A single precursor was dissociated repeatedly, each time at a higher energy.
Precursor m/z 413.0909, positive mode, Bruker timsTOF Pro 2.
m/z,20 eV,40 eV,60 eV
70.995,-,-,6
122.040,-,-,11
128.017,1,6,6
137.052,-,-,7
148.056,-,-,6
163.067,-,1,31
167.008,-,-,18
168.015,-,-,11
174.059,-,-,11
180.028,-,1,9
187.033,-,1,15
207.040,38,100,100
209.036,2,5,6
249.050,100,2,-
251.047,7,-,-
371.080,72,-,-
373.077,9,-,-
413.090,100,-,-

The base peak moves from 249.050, C12H10FN2OS+, at the lowest energy to 207.040, C10H8FN2S+, at the highest.
ADDUCT	[M+H]+
FRAGMENTS	371.080 C18H16FN4S2+; 249.050 C12H10FN2OS+; 207.040 C10H8FN2S+; 122.040 C7H5FN+
FORMULA	C20H17FN4OS2
SMILES	CC(=O)N(c1nc(CSc2nc(C)cc(C)c2C#N)cs1)c1ccccc1F
NAME	N-(4-{[(3-cyano-4,6-dimethylpyridin-2-yl)sulfanyl]methyl}-1,3-thiazol-2-yl)-N-(2-fluorophenyl)acetamide
